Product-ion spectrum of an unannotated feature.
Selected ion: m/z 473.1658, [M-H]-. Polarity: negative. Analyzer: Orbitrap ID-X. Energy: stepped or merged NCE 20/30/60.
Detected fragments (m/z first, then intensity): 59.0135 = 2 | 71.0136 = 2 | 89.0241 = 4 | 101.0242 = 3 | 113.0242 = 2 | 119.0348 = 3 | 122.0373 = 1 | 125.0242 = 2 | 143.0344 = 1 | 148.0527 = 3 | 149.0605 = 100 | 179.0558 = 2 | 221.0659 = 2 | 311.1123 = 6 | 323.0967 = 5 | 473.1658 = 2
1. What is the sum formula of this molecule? C21H30O12
2. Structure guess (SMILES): C=CCc1ccc(OC2OC(CO)C(O)C(O)C2O)c(OC2OC(CO)C(O)C(O)C2O)c1
3. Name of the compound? 3,4-Dihydroxyallylbenzene 3,4-di-O-glucoside
